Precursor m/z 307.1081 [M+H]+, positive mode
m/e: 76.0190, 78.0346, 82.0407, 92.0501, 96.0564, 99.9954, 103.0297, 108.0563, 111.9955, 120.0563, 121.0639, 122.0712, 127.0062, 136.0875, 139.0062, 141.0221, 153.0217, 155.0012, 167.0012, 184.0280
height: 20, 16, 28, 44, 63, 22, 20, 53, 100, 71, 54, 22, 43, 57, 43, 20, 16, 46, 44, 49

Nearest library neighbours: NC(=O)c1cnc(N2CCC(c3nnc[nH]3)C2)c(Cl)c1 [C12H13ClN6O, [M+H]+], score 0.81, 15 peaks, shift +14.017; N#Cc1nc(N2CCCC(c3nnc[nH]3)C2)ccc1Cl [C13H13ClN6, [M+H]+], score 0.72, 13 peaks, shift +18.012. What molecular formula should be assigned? C13H15ClN6O. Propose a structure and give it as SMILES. C1CCN(c2ncc(C(N)=O)cc2Cl)CC1c1nnc[nH]1. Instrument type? Bruker timsTOF Pro 2. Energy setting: 60 eV. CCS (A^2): 169.2.
